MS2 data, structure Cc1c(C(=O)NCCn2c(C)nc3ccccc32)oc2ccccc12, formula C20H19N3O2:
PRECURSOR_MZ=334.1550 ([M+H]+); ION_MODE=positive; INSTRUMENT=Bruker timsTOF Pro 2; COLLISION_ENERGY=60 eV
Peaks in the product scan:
77.0387:0.088 C6H5+, 103.0546:0.379 C8H7+, 115.0547:0.057 C9H7+, 131.0498:0.075 C9H7O+, 133.0765:0.069 C8H9N2+, 159.0447:1.000 C10H7O2+, 202.0870:0.030 C12H12NO2+
CCS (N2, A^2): 176.3
